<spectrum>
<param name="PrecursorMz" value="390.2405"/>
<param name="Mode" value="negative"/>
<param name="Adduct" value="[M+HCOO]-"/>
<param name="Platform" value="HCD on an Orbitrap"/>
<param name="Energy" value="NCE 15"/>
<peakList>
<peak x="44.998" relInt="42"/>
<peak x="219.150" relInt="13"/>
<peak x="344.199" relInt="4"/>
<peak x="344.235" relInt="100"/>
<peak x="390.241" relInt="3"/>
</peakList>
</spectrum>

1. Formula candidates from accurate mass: C13H31N9S (0.0 ppm), C20H31N3O2 (+1.9 ppm), C18H36NO3P (-2.8 ppm), C10H29F2N9O2 (+3.1 ppm), C15H32ClN7 (+4.4 ppm); 7 CHNOPSFCl formulas within 5 ppm
2. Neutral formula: C20H31N3O2
3. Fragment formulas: 344.235 C20H30N3O2-, 219.150 C13H19N2O-
4. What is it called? 4-{[(cyclohexylamino)carbonyl]amino}-N,N-dipropylbenzamide
5. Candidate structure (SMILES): CCCN(CCC)C(=O)c1ccc(NC(=O)NC2CCCCC2)cc1
